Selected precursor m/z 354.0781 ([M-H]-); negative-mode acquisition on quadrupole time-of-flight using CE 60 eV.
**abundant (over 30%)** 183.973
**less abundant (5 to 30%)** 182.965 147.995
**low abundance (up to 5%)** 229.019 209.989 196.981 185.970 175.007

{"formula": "C16H19Cl2N3O2", "smiles": "CN(C)CC1CN(C(=O)c2[nH]c3ccc(Cl)cc3c2Cl)CCO1"}
